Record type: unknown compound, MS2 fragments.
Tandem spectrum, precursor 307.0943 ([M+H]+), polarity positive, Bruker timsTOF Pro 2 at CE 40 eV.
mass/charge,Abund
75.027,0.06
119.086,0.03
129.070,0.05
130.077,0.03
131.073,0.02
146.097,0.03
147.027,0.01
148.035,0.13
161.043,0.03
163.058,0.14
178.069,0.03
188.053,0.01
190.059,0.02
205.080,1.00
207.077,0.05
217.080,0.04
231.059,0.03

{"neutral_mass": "306.0861", "precursor_ion": "C15H19N2OS2+", "fragments": "231.059 C12H11N2OS+, 217.080 C12H13N2S+, 205.080 C11H13N2S+, 75.027 C3H7S+", "formula": "C15H18N2OS2", "rdbe": "8", "groups": "amide, thioether, benzene ring, thiazole", "smiles": "CSCCC(=O)Nc1nc(-c2ccc(C)cc2)c(C)s1", "name": "N-[5-methyl-4-(4-methylphenyl)-1,3-thiazol-2-yl]-3-(methylsulfanyl)propanamide"}
